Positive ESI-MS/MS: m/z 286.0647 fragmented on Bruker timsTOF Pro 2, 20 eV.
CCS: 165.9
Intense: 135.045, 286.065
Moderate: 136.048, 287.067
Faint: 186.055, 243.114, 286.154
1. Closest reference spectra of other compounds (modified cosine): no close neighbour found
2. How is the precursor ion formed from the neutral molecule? [M+H]+
3. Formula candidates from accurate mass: C14H11N3O2S (+0.8 ppm), C8H14Cl2FN5O (+5.2 ppm), C8H16ClN3O4S (+8.5 ppm); 42 CHNOPSFCl formulas within 10 ppm
4. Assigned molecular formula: C14H11N3O2S
5. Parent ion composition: C14H12N3O2S+
6. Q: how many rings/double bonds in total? 11
7. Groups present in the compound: benzene ring, thiophene, pyrimidine
8. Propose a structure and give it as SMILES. c12ccsc1c(NCc1ccc3c(c1)OCO3)ncn2
9. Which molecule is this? N-[(1,3-dioxaindan-5-yl)methyl]thieno[3,2-d]pyrimidin-4-amine
